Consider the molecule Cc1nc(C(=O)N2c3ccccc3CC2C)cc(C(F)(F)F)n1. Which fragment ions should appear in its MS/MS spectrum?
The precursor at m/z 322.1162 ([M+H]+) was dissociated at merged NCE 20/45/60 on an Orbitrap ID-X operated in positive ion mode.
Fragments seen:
strong (>30%): 304.1056 322.1155
medium (5-30%): 91.0538 115.0538 118.0646 133.0881 136.0364 159.0911 160.0752 161.0317
